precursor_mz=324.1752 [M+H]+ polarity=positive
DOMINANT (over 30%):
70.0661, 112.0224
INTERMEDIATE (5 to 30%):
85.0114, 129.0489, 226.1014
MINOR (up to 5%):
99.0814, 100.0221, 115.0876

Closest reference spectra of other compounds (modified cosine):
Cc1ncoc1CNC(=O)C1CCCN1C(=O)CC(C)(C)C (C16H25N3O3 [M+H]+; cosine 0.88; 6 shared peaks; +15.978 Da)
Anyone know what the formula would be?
C16H25N3O2S
Which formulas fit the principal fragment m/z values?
226.1014 C10H16N3OS+, 129.0489 C5H9N2S+, 112.0224 C5H6NS+, 99.0814 C6H11O+, 70.0661 C4H8N+
Q: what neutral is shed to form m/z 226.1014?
C6H10O
Output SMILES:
Cc1ncsc1CNC(=O)C1CCCN1C(=O)CC(C)(C)C
Instrument:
Bruker timsTOF Pro 2
Which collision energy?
40 eV
CCS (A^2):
175.2
